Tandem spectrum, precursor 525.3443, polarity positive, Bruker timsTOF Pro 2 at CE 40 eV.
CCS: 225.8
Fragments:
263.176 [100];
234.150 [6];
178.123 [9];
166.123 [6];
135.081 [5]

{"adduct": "[2M+H]+", "formula": "C15H22N2O2", "groups": "amide, methoxy, secondary amine, benzene ring, pyrrolidine", "smiles": "COc1ccccc1CCN(C)C(=O)C1CCNC1"}
